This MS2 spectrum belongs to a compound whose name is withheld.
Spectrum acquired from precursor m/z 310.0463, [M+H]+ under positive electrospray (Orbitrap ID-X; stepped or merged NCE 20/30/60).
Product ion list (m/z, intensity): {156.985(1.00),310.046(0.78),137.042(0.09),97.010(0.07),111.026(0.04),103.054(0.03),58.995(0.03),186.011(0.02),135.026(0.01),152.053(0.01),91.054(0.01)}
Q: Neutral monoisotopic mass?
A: 309.0390
Q: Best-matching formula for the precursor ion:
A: C15H14ClFNOS+
Q: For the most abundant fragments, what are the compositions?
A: 156.985 C7H3ClFO+; 137.042 C8H9S+; 111.026 C6H7S+; 97.010 C5H5S+
Q: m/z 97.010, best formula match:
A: C5H5S+
Q: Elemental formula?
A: C15H13ClFNOS
Q: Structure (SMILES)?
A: O=C(c1ccc(F)cc1Cl)N1CCC(c2cccs2)C1
